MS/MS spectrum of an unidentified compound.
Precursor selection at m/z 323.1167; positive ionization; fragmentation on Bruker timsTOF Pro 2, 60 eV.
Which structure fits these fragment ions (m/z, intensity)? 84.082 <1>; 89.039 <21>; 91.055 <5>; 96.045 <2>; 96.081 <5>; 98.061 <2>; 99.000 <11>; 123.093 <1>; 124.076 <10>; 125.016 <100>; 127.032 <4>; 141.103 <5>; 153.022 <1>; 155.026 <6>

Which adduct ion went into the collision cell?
[M+H]+
Which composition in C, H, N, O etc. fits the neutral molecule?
C16H19ClN2O3
What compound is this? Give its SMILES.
c1(CC(=O)N2CCCC3C(=O)NCC32)cc(Cl)ccc1OC
